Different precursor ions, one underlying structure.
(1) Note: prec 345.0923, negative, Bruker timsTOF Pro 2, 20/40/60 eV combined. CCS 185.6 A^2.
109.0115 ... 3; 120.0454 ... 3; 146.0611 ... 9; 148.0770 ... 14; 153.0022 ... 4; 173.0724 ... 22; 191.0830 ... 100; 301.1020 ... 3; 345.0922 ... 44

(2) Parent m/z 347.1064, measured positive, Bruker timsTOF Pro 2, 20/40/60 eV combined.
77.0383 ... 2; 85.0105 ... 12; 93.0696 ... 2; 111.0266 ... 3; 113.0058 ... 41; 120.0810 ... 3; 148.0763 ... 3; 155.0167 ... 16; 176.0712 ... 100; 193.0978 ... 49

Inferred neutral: 346.0996 from 345.0923 as [M-H]-; 346.0991 from 347.1064 as [M+H]+
Formula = C17H18N2O4S
Fragments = from the [M-H]- precursor, 191.0830 C10H11N2O2-, 173.0724 C10H9N2O-, 153.0022 C7H5O2S-, 148.0770 C9H10NO-, 146.0611 C9H8NO-
Smiles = O=C(O)CC(NC(=O)c1cc2c([nH]c1=O)CCCC2)c1cccs1
